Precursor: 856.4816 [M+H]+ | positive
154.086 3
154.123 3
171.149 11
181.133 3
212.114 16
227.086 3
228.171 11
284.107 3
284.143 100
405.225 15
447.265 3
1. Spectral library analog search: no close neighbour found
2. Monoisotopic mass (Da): 855.4749
3. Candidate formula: C36H65N13O9S
4. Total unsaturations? 11
5. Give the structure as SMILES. [N-]=[N+]=NCC(=O)NC(CCCN=C(N)N)C(=O)NCC(=O)NCCCCCC(=O)NCCCOCCOCCOCCCNC(=O)CCCCC1SCC2NC(=O)NC21
6. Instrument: Orbitrap ID-X
7. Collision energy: NCE 30
